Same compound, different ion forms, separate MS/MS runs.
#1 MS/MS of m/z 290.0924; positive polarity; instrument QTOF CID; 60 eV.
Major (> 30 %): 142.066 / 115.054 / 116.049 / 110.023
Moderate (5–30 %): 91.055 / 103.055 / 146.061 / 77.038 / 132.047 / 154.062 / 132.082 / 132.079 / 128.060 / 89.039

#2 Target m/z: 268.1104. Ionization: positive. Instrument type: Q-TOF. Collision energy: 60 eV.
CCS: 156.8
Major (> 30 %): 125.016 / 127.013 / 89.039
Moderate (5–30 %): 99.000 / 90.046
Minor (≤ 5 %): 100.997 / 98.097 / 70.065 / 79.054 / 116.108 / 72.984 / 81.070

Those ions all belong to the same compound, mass 267.1032 from 290.0924 as [M+Na]+; 267.1031 from 268.1104 as [M+H]+.
Q: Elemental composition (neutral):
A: C14H18ClNO2
Q: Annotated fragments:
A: from the [M+H]+ precursor, 125.016 C7H6Cl+, 98.097 C6H12N+, 90.046 C7H6+, 89.039 C7H5+
Q: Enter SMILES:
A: O=C(Cc1ccccc1Cl)N1CCCC(CO)C1
